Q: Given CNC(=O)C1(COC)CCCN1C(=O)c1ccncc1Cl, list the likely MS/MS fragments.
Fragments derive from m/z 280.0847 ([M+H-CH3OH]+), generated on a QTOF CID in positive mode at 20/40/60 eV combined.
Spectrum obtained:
[84.984,41] / [111.995,63] / [123.092,24] / [139.990,86] / [239.059,37]
[280.085,100]
